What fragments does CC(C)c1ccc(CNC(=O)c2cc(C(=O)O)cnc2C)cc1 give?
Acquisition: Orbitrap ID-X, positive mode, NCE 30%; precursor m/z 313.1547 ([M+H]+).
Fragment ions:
mass/charge,rel. int.,assignment
133.1008,74,C10H13+
148.1117,46,C10H14N+
164.0339,100,C8H6NO3+
166.0496,71,C8H8NO3+
313.1547,73,C18H21N2O3+
